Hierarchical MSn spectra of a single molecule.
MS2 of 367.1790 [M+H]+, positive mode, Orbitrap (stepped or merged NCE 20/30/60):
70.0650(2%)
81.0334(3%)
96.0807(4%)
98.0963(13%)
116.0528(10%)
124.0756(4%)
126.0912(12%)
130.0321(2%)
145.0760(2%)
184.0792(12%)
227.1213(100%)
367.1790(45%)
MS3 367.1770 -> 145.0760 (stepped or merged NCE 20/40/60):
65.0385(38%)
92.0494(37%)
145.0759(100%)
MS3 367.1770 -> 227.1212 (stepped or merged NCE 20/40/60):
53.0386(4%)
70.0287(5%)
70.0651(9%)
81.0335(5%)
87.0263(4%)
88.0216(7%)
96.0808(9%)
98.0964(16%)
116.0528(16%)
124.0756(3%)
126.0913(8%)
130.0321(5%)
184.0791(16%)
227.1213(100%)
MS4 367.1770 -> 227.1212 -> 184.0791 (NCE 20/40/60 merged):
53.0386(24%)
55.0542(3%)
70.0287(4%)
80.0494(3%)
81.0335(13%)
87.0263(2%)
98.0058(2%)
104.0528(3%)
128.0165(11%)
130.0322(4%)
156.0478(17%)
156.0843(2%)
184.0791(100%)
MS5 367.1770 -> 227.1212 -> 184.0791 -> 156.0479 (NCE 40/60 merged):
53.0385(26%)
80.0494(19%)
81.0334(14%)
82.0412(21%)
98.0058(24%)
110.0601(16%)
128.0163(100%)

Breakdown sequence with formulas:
C17H27N4O3S+ -(C6H8N2O2)-> C11H19N2OS+ -(C2H5N)-> C9H14NOS+ -(C2H4)-> C7H10NOS+
1. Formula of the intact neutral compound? C17H26N4O3S
2. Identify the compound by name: 4-(1-{[5-(oxolan-3-yl)-1,3,4-oxadiazol-2-yl]methyl}piperidine-3-carbonyl)thiomorpholine
3. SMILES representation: o1c(CN2CCCC(C(=O)N3CCSCC3)C2)nnc1C1CCOC1
